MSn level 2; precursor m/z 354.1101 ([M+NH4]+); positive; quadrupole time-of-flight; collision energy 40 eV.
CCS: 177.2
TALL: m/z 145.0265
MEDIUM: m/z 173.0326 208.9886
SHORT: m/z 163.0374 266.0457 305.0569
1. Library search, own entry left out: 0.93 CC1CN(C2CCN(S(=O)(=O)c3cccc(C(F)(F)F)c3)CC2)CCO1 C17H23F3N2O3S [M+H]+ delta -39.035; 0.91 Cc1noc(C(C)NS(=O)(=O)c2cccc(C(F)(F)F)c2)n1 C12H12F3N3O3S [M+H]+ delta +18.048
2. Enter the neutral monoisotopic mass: 336.0755
3. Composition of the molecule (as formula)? C13H15F3N2O3S
4. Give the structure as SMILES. COCCN(CCC#N)S(=O)(=O)c1ccc(C(F)(F)F)cc1
5. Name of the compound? N-(2-cyanoethyl)-N-(2-methoxyethyl)-4-(trifluoromethyl)benzene-1-sulfonamide
